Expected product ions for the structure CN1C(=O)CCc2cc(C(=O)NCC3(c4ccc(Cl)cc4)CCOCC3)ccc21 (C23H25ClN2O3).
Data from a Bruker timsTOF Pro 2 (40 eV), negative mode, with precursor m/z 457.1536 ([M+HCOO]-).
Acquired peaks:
s over 30%: 195.0583 [C11H12ClO-]
m 5 to 30%: 159.0821 [C11H11O-] 165.0470 [C10H10Cl-] 411.1477 [C23H24ClN2O3-]
CCS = 210.9
